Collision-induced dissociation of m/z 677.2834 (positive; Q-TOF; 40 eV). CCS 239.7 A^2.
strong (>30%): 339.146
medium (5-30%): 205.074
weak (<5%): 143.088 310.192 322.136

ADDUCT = [2M+H]+
FORMULA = C18H18N4O3
FRAGMENTS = 339.146 C18H19N4O3+; 205.074 C9H9N4O2+
SMILES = c1ccccc1C1(C)CN(C(=O)c2cccn3c(=O)[nH]nc23)CCO1
